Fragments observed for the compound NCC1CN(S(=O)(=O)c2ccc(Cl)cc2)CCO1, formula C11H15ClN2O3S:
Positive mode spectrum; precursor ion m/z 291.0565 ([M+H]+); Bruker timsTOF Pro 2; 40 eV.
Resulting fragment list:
85.0765 3 C4H9N2+
86.0609 2 C4H8NO+
98.0611 7 C5H8NO+
111.0007 100 C4H3N2S+
129.0112 2 C4H5N2OS+
139.0068 10
174.9628 38 C6H4ClO2S+
218.0045 6 C8H9ClNO2S+
248.0148 5 C9H11ClNO3S+
CCS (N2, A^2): 163.2
